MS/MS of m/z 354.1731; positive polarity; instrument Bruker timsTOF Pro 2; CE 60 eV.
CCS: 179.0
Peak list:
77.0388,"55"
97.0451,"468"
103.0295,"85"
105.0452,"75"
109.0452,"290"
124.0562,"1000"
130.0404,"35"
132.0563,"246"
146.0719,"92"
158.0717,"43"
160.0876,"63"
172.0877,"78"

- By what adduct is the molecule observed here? [M+H]+
- Formula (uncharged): C19H20FN5O
- Functional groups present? amide, tertiary amine, aniline nitrogen, nitrile, benzene ring, pyridine, aryl fluoride
- Best-matching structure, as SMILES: c1cc(F)ccc1C(C(N)=O)N1CCCN(c2ncccc2C#N)CC1
